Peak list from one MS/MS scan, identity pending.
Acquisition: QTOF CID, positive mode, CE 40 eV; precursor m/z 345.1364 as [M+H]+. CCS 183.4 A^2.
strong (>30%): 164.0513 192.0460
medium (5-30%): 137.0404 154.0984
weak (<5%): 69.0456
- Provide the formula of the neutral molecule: C17H17FN4O3
- Resolved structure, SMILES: COc1ccc(F)c2[nH]c(C(=O)NC3CC(O)C3n3cccn3)cc12
